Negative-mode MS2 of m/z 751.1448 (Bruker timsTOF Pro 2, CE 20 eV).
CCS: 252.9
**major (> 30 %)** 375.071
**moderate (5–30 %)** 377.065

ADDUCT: [2M-H]-
FORMULA: C14H20N2O6S2
PRECURSOR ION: C28H39N4O12S4-
